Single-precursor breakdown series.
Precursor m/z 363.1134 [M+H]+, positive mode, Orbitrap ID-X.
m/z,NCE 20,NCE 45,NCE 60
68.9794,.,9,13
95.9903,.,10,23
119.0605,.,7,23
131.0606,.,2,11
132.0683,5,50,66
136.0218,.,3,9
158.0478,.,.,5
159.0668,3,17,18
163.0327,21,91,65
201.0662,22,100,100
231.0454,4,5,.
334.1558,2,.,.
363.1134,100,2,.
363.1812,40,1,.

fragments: 163.0327 C8H7N2S+, 132.0683 C8H8N2+, 131.0606 C8H7N2+, 119.0605 C7H7N2+
formula: C17H14N8S
smiles: c1c(-c2ccc3nnc(Sc4ccc5nn(C)cc5c4)n3n2)cnn1C
name: c-Met inhibitor 1
